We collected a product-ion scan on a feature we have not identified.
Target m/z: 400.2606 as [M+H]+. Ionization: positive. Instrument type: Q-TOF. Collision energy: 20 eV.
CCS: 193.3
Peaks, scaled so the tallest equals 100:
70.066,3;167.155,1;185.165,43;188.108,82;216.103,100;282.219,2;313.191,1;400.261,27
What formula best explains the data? C23H33N3O3. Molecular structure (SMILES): CCCC(=O)NCC1CCCN(C(=O)C2CCCN2C(=O)Cc2ccccc2)C1.
